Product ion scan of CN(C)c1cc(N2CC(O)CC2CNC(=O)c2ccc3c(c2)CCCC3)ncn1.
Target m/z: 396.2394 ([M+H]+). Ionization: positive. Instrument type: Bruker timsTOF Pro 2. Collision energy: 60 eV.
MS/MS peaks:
```
91.055 34
95.061 8
115.055 6
116.063 14
129.071 12
131.086 39
139.099 5
159.081 100
163.099 8
181.109 13
203.130 23
221.140 31
```
CCS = 206.6
